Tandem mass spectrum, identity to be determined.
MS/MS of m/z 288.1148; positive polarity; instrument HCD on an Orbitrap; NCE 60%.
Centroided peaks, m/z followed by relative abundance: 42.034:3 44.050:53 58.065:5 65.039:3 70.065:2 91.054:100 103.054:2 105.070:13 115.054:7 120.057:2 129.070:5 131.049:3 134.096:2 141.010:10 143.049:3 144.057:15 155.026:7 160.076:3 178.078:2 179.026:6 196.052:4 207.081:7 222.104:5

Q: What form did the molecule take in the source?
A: [M+H]+
Q: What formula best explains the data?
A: C17H18ClNO
Q: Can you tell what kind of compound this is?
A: Benzazepines
Q: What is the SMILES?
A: CN1CCc2cc(Cl)c(O)cc2C(c2ccccc2)C1
Q: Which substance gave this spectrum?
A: UNII-UGT5535REQ
